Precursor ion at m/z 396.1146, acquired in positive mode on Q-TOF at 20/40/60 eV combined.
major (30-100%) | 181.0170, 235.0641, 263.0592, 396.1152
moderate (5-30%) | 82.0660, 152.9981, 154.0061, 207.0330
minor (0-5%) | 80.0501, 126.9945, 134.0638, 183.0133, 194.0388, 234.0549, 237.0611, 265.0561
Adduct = [M+H]+
Formula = C18H22ClN3O3S
Groups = amide, aniline nitrogen, benzene ring, piperidine, aryl chloride
Smiles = CC1CN(C(=O)C2CCN(c3noc4ccc(Cl)cc34)CC2)CCS1=O
